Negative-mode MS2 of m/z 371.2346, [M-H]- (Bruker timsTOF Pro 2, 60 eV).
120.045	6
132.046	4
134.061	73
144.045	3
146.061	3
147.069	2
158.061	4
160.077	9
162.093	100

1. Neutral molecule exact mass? 372.2413
2. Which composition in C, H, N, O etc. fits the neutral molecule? C22H32N2O3
3. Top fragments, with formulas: 162.093 C10H12NO-; 160.077 C10H10NO-; 134.061 C8H8NO-
4. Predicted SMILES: CC1CCN(C(=O)C2CCC(NC(=O)C(C)(C)C)CC2)c2c(O)cccc21
